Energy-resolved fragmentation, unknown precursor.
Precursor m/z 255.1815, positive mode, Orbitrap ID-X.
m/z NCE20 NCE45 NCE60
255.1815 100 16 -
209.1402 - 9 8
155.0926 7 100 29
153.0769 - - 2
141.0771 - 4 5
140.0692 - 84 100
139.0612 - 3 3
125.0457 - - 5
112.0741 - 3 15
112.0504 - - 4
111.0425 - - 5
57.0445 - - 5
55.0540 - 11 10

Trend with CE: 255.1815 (C12H23N4O2+) dominant early, 140.0692 (C5H8N4O+) dominant late.
- How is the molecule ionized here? [M+H]+
- Assign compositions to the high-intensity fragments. 155.0926 C6H11N4O+; 140.0692 C5H8N4O+; 112.0741 C4H8N4+; 55.0540 C4H7+
- Elemental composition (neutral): C12H22N4O2
- Enter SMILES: O(C)c1cnc(NC)nc1NC(CO)CCCC
- Putative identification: Interferon receptor agonist
